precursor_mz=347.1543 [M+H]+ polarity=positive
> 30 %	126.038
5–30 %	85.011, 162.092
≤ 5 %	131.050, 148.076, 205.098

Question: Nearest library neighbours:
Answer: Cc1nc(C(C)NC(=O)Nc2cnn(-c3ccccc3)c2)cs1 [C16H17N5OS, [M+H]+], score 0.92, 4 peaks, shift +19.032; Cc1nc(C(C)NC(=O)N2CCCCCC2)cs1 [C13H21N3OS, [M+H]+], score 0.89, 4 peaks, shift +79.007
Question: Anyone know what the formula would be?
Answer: C17H22N4O2S
Question: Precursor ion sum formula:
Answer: C17H23N4O2S+
Question: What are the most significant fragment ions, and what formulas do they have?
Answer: 205.098 C11H13N2O2+, 162.092 C10H12NO+, 148.076 C9H10NO+, 126.038 C6H8NS+
Question: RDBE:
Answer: 9
Question: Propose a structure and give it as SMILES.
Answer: CNC(=O)c1cccc(CCNC(=O)NC(C)c2csc(C)n2)c1
Question: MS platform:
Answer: Bruker timsTOF Pro 2
Question: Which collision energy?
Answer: 40 eV
Question: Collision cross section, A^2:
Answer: 173.3
